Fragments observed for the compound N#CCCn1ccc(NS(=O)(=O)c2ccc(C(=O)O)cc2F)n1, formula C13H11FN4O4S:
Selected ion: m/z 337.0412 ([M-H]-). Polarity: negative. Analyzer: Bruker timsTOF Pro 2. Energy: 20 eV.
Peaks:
large, >30%:
220.0185 [C9H6N3O2S-]
medium, 5-30%:
158.9918 [C6H4FO2S-], 240.0250 [C9H7FN3O2S-], 264.0078 [C10H6N3O4S-], 284.0142 [C10H7FN3O4S-], 337.0405 [C13H10FN4O4S-]
small, <5%:
95.0298 [C6H4F-]
